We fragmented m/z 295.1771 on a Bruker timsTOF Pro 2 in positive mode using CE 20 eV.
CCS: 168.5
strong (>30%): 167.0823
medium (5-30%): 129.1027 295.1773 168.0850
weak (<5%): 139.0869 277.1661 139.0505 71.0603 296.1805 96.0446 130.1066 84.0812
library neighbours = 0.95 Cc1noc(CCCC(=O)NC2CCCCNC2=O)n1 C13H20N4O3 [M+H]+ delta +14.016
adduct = [M+H]+
candidate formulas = C14H22N4O3 (+2.2 ppm), C14H30O2S2 (+3.7 ppm), C9H23ClN8O (+5.1 ppm), C14H25ClF2N2 (+8.1 ppm); 13 CHNOPSFCl formulas within 10 ppm
formula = C14H22N4O3
fragments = 277.1661 C14H21N4O2+; 167.0823 C8H11N2O2+; 139.0869 C7H11N2O+; 139.0505 C6H7N2O2+; 129.1027 C6H13N2O+
smiles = c1(CC)noc(CCCC(=O)NC2CCCCNC2=O)n1
